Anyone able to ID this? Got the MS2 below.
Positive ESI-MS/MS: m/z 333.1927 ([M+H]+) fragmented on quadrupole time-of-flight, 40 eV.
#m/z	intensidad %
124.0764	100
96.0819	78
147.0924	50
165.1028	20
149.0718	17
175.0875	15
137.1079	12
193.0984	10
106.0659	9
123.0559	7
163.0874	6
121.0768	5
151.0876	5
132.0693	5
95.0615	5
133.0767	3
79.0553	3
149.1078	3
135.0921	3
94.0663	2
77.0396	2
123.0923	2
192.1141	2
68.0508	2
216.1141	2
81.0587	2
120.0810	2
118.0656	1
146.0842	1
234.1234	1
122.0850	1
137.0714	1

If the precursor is [M+H]+, then M = 333.1927 - 1.0073 = 332.1854 Da.
Accurate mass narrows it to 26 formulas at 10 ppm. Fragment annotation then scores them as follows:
C17H24N4O3 +1.8 ppm, 75%
C11H25N8O2P +4.9 ppm, 74%
C10H21FN10O2 +6.4 ppm, 74%
C13H20N10O +9.8 ppm, 73%
best_formula=C17H24N4O3 ppm_error=+1.8 rdbe=8
Main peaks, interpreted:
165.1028 C9H13N2O+, loss of C8H12N2O2
149.0718 C8H9N2O+, loss of C9H16N2O2
147.0924 C9H11N2+, loss of C8H14N2O3
124.0764 C7H10NO+, loss of C10H15N3O2
96.0819 C6H10N+, loss of C11H15N3O3
Rough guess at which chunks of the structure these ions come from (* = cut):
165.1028 *c1cn(C)nc1C1CCOCC1
149.0718 *c1cn(*)nc1C1CCOCC1
124.0764 *C1CC(=O)N(C2CC2)C1
It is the C17H24N4O3 compound drawn as Cn1cc(C(=O)NC2CC(=O)N(C3CC3)C2)c(C2CCOCC2)n1.
